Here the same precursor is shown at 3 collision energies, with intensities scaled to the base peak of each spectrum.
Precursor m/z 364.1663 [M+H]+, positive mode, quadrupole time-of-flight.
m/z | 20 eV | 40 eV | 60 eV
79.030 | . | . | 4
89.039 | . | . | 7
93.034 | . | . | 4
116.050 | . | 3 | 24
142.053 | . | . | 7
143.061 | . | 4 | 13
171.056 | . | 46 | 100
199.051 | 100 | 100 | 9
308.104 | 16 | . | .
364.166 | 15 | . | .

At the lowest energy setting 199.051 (C11H7N2O2+) is the base peak; at the highest, 171.056 (C10H7N2O+) is.
{"fragments": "308.104 C17H14N3O3+, 199.051 C11H7N2O2+, 171.056 C10H7N2O+, 143.061 C9H7N2+", "formula": "C21H21N3O3", "smiles": "CC(C)(C)c1ccc(O)c(NC(=O)c2cccc(Oc3cnccn3)c2)c1", "name": "N-(5-tert-butyl-2-hydroxyphenyl)-3-(pyrazin-2-yloxy)benzamide"}
